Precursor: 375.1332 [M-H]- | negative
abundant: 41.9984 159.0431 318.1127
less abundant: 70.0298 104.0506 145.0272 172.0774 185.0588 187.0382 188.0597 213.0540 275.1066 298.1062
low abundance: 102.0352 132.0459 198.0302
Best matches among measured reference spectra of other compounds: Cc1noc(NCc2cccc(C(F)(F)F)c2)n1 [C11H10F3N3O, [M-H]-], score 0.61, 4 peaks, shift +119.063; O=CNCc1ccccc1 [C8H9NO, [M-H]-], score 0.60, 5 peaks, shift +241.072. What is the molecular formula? C20H19F3N2O2. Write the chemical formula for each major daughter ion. 318.1127 C18H15F3NO-, 213.0540 C11H8F3O-, 185.0588 C10H8F3-, 159.0431 C8H6F3-, 145.0272 C7H4F3-, 104.0506 C7H6N-, 70.0298 C3H4NO-, 41.9984 CNO-. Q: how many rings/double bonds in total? 11. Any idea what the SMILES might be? CNC(=O)C(NC(=O)C1CC1c1ccc(C(F)(F)F)cc1)c1ccccc1. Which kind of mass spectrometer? Orbitrap ID-X. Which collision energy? 30% (normalized).
